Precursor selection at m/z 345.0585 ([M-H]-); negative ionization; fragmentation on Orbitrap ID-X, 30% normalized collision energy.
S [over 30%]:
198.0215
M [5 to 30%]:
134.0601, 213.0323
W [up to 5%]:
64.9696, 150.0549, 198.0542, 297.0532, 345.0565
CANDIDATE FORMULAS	C13H18N2O5S2 (+0.2 ppm), C18H12F2O5 (+1.4 ppm), C19H8F2N4O (-2.4 ppm), C8H19ClN6O3S2 (+2.7 ppm), C14H20ClN2O2PS (-4.0 ppm); 56 CHNOPSFCl formulas within 5 ppm
FORMULA	C13H18N2O5S2
SMILES	CSCCC(NS(=O)(=O)c1ccc(NC(C)=O)cc1)C(=O)O
